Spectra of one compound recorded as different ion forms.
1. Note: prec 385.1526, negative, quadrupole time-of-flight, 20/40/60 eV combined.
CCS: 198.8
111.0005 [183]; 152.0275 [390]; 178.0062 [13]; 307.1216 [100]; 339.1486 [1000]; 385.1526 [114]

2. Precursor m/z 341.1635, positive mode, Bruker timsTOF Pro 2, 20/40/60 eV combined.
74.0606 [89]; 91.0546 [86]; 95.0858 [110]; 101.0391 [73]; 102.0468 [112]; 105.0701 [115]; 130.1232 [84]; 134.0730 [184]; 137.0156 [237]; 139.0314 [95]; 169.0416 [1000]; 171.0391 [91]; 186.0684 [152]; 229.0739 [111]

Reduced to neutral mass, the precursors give 340.1544 from 385.1526 as [M+HCOO]-; 340.1562 from 341.1635 as [M+H]+.
Q: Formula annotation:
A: C17H25ClN2O3
Q: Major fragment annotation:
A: from the [M+H]+ precursor, 186.0684 C9H13ClNO+, 169.0416 C9H10ClO+, 137.0156 C8H6Cl+, 105.0701 C8H9+, 102.0468 C8H6+
Q: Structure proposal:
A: COCC(NC(=O)NC1CCOC(C)(C)C1)c1ccc(Cl)cc1
